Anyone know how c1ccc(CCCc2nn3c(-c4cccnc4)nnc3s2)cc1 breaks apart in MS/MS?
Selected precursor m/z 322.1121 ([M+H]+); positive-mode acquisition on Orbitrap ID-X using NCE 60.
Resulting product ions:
> 30 %: 105.0442. 5–30 %: 129.0694 / 91.0538 [C7H7+].
